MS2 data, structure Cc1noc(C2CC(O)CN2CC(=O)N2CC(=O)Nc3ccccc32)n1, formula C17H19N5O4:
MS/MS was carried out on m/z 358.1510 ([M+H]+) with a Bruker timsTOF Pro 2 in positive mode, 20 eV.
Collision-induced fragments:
+++ above 30% of base peak:
274.1192 [C14H16N3O3+]
++ 5-30%:
80.0500 [C5H6N+] 256.1083 [C14H14N3O2+]
+ below 5%:
182.0928 [C8H12N3O2+]
Ion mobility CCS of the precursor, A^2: 185.4
